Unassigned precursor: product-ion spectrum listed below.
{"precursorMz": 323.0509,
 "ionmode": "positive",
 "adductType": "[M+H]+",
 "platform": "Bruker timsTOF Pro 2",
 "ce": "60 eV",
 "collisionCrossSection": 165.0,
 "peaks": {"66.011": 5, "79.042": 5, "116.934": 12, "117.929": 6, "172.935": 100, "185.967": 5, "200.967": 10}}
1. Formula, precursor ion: C13H16BrN4O+
2. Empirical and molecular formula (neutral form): C13H15BrN4O
3. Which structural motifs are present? amide, pyridine, pyrazole, aryl bromide
4. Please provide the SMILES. CCn1cc(Br)c(C(=O)N(C)c2cccc(C)n2)n1
